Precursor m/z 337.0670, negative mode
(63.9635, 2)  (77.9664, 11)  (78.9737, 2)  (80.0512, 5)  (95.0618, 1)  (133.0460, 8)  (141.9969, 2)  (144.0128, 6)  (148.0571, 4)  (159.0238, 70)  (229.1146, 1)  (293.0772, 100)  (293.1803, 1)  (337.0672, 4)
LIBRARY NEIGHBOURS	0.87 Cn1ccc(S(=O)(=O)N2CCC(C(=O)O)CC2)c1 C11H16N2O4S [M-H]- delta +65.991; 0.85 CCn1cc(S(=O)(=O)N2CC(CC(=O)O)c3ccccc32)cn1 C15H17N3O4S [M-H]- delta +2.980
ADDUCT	[M-H]-
NEUTRAL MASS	338.0737
FORMULA	C15H15FN2O4S
FRAGMENTS	293.0772 C14H14FN2O2S-, 133.0460 C9H6F-, 77.9664 NO2S-
NEUTRAL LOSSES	CO2 (carbon dioxide) to 293.0772
GROUPS	carboxylic acid, sulfonamide, benzene ring, aryl fluoride
SMILES	Cn1cc(S(=O)(=O)NC2CCc3cc(F)ccc32)cc1C(=O)O
INSTRUMENT	Bruker timsTOF Pro 2
COLLISION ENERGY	20/40/60 eV combined
CCS	179.0
